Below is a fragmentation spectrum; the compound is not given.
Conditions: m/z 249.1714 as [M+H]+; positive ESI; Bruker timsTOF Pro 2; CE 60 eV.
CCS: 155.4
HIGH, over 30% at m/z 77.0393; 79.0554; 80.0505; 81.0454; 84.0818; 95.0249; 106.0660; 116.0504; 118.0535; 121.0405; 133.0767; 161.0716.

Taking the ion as [M+H]+, the neutral mass is 249.1714 - 1.0073 = 248.1641 Da.
Filtering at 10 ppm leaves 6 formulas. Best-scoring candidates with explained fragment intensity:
C13H20N4O +1.7 ppm, 100%
C10H21FN4O2 -2.9 ppm, 31%
C11H25N2O2P -5.0 ppm, 11%
Record: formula C13H20N4O; mass accuracy +1.7 ppm; RDBE 6; chosen by fragment support.
What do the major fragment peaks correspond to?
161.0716 C9H9N2O+, loss of C4H12N2
133.0767 C8H9N2+, loss of C5H12N2O
116.0504 C8H6N+, loss of C5H15N3O
106.0660 C7H8N+, loss of C6H13N3O
95.0249 C4H3N2O+, loss of C9H18N2
84.0818 C5H10N+, loss of C8H11N3O; tetrahydropyridinium (piperidine type)
80.0505 C5H6N+, loss of C8H15N3O
79.0554 C6H7+, loss of C7H14N4O
77.0393 C6H5+, loss of C7H16N4O
Conclusion: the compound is NC(=O)c1cn[nH]c1C1CCCCN1CC1CC1, formula C13H20N4O.
FYI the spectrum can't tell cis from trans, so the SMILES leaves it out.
